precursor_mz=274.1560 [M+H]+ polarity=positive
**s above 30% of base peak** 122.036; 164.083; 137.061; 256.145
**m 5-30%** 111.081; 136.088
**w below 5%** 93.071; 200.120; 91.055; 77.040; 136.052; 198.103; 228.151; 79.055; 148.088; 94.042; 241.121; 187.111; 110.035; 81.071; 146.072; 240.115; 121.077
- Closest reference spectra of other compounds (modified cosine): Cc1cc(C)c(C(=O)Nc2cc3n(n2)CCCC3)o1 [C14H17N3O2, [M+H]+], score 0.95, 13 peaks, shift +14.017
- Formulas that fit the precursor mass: C13H24NO3P (-2.4 ppm), C15H19N3O2 (+3.6 ppm), C10H20ClN7 (+6.8 ppm); 14 CHNOPSFCl formulas within 10 ppm
- Which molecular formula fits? C15H19N3O2
- Product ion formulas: 164.083 C8H10N3O+; 137.061 C8H9O2+; 122.036 C5H4N3O+
- Groups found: amide, furan, pyrazole
- Connectivity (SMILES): CCc1cc(C)c(C(=O)Nc2cc3n(n2)CCCC3)o1
- Which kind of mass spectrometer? Bruker timsTOF Pro 2
- Which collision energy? 40 eV
- Collision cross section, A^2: 168.9
